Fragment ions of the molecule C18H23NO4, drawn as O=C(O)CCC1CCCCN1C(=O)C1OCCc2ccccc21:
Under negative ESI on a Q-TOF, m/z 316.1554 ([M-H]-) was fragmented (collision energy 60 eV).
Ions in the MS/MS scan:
s (> 30 %): [110.097 [C7H12N-] 115.055 [C9H7-] 138.092 [C8H12NO-] 156.101 [C8H14NO2-]]
m (5–30 %): [77.039 [C6H5-]]
Ion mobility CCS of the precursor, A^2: 175.8
